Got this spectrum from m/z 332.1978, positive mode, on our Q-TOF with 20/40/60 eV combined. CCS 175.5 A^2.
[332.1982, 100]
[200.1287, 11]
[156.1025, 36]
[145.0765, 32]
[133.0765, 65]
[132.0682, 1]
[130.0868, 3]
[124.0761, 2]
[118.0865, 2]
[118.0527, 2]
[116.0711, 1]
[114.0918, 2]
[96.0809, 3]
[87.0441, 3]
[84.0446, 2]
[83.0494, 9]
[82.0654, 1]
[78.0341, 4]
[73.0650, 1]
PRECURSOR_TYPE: [M+H]+
Composition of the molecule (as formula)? C18H25N3O3
Give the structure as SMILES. COC(=O)CCN(Cc1c(C)nc2ccccn12)C1CCOCC1
